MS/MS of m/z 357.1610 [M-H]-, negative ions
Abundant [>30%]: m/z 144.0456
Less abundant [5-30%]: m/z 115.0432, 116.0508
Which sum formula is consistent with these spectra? C23H22N2O2. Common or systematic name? 3-{3-phenyl-octahydrocyclopenta[b]pyrrole-1-carbonyl}-1,2-dihydroisoquinolin-1-one. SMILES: O=C(c1cc2ccccc2c(=O)[nH]1)N1CC(c2ccccc2)C2CCCC21. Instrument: Bruker timsTOF Pro 2. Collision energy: 60 eV. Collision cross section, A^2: 192.8.
